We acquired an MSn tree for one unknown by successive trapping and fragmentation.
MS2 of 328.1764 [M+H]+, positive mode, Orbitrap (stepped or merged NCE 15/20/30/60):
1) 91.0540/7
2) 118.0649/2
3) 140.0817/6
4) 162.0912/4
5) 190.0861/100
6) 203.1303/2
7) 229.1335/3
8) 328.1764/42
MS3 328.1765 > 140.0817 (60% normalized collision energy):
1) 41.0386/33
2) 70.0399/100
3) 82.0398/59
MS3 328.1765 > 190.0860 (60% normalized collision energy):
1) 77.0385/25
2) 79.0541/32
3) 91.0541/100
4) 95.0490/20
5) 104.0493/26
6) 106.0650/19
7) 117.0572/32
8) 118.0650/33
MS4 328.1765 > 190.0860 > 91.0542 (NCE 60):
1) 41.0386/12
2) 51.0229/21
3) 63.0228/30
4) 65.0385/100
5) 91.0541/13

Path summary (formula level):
C17H22N5O2+ -(C6H10N4)-> C11H12NO2+
Formula: C17H21N5O2
Smiles: O=C(c1ccc(N2CCOCC2)cc1)N1CC(Cn2ccnn2)C1
